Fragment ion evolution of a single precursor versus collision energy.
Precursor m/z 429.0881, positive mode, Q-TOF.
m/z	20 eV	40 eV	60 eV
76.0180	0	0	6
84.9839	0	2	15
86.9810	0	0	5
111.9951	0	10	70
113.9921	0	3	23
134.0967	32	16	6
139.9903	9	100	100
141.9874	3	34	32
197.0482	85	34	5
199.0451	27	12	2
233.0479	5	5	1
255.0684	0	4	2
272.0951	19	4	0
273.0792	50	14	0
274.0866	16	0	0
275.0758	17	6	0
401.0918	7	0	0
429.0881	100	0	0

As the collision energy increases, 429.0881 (C21H19Cl2N4O2+) gives way to 139.9903 (C6H3ClNO+) as the dominant ion.
Question: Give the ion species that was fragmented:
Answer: [M+H]+
Question: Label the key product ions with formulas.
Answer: 273.0792 C15H14ClN2O+, 272.0951 C15H15ClN3+, 197.0482 C9H10ClN2O+, 139.9903 C6H3ClNO+, 134.0967 C9H12N+, 111.9951 C5H3ClN+
Question: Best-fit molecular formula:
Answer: C21H18Cl2N4O2
Question: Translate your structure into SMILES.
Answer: Clc1cnccc1C(=O)N(CC(C)NC(=O)c1ccncc1Cl)c1ccccc1
